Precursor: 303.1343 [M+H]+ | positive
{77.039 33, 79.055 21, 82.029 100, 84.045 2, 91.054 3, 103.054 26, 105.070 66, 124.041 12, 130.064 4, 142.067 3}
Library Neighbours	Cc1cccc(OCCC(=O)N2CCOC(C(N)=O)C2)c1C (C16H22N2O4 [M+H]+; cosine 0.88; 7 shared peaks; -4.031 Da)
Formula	C16H18N2O4
Fragments	105.070 C8H9+, 103.054 C8H7+, 82.029 C4H4NO+, 79.055 C6H7+, 77.039 C6H5+
Diagnostic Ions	91.054 = benzyl/tropylium; 77.039 = phenyl
Smiles	Cc1noc(C)c1C(=O)N(CCc1ccccc1)CC(=O)O
Instrument	Bruker timsTOF Pro 2
Collision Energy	60 eV
Ccs	163.8
